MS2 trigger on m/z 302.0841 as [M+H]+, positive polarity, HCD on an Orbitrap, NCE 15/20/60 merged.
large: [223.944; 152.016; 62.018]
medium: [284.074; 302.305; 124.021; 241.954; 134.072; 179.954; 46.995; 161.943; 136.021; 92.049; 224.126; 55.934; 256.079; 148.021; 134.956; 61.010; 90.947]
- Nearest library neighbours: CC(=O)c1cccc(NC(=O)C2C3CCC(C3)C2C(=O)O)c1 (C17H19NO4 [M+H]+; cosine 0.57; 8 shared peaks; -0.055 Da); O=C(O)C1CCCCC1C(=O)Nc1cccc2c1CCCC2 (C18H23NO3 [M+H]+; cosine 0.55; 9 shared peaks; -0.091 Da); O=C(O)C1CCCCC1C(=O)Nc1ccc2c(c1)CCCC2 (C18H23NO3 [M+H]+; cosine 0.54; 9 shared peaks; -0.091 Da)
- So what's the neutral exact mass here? 301.0773
- What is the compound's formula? C16H15NO3S
- Main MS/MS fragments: 284.074 C16H14NO2S+, 152.016 C7H6NOS+, 134.072 C9H10O+, 124.021 C6H6NS+, 62.018 C2H6S+
- Which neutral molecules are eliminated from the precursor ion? H2O (water) to 284.074
- In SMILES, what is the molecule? COc1ccc(C2Sc3ccccc3NC(=O)C2O)cc1
- Give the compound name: (2R,3S)-3-Hydroxy-2-(4-methoxyphenyl)-2,3-dihydrobenzo[b][1,4]thiazepin-4(5H)-one
